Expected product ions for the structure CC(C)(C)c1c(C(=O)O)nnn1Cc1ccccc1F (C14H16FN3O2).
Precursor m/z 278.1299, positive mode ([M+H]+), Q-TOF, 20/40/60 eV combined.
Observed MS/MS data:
s (over 30%): 109.045 [C7H6F+]
m (5 to 30%): 260.120 [C14H15FN3O+], 83.029
w (up to 5%): 192.119
